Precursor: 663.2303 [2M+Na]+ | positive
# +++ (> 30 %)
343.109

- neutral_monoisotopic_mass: 320.1195
- Empirical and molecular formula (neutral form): C16H20N2O3S
- Which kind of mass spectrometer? Bruker timsTOF Pro 2
- CE: 20 eV
- Collision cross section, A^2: 247.4
